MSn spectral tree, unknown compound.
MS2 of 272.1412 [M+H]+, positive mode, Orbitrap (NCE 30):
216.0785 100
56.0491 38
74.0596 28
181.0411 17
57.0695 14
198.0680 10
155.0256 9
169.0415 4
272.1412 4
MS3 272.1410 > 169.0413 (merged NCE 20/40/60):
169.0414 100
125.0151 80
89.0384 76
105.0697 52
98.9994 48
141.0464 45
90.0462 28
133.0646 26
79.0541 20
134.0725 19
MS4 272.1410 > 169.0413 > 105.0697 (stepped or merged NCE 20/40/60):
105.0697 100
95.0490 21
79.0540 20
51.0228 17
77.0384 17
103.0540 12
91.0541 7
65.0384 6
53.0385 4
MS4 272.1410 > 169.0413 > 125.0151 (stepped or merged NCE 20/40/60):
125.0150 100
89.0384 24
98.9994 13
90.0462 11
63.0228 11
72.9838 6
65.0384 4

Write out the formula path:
C14H23ClNO2+ -(C5H13NO)-> C9H10ClO+ -(CHClO)-> C8H9+
C14H23ClNO2+ -(C5H13NO)-> C9H10ClO+ -(C2H4O)-> C7H6Cl+
FORMULA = C14H22ClNO2
CLASS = Benzenoids / Phenol ethers
NAME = Bupranolol
SMILES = Cc1ccc(Cl)c(OCC(O)CNC(C)(C)C)c1
